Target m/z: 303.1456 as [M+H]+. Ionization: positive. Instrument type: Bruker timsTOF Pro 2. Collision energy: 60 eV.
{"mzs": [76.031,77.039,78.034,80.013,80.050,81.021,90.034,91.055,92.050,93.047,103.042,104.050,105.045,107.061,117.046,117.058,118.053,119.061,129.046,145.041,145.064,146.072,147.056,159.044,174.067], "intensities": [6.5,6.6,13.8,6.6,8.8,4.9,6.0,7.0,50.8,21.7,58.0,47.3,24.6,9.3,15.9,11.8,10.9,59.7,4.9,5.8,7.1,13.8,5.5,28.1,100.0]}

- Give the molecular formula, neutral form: C15H18N4O3
- Annotation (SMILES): C(=O)(O)C1CCN(C(=O)c2cnn(C)c2-n2cccc2)CC1
